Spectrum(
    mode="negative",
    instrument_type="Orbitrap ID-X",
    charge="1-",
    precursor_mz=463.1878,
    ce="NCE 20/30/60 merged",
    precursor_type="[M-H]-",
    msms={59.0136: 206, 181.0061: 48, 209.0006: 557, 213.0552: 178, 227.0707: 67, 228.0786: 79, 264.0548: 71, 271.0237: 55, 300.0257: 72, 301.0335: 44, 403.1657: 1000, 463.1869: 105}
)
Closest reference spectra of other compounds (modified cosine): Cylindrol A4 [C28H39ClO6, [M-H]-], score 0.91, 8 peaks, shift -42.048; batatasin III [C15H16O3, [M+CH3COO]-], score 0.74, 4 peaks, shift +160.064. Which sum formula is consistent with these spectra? C25H33ClO6. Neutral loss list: C2H4O2 (acetic acid) to 403.1657. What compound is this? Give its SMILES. CC(=O)OC(CC1(C)C(C)CCC(=O)C1C)C(C)=CCc1c(O)c(Cl)c(C)c(C=O)c1O. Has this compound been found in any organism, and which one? Neonectria coccinea, Nectria selenosporii.
